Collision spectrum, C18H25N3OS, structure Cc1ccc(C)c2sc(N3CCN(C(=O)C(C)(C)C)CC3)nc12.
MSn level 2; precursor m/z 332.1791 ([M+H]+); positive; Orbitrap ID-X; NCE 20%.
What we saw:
| m/z | rel. int. | ion |
|---|---|---|
| 332.1790 | 100 | C18H26N3OS+ |
| 57.0697 | 32 | C4H9+ |
| 248.1216 | 7 | C13H18N3S+ |
